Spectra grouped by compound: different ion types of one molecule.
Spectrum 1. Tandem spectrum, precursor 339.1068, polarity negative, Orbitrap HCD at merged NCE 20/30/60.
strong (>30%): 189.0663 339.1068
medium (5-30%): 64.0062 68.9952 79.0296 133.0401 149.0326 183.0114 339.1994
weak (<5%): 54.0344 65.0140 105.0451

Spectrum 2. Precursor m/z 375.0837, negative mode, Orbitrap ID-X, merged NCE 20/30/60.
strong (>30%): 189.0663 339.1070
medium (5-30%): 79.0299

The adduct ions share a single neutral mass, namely 340.1141 from 339.1068 as [M-H]-, 340.1143 from 375.0837 as [M+Cl]-.
{"formula": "C15H15F3N4O2", "fragments": "from the [M-H]- precursor, 189.0663 C10H9N2O2-, 149.0326 C5H4F3N2-, 133.0401 C7H5N2O-, 79.0296 C4H3N2-, 68.9952 CF3-", "smiles": "c1c(C(F)(F)F)nn(C)c1C(=O)Nc1ccc(NC(=O)CC)cc1"}
